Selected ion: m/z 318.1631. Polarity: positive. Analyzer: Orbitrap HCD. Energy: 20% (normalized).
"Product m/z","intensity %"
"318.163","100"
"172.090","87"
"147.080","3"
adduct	[M+H]+
formula	C17H23N3OS
precursor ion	C17H24N3OS+
fragments	172.090 C7H14N3S+; 147.080 C10H11O+
name	N-[5-(2,2-dimethylpropyl)-1,3,4-thiadiazol-2-yl]-4-phenylbutanamide
smiles	c1ccc(CCCC(=O)Nc2nnc(CC(C)(C)C)s2)cc1
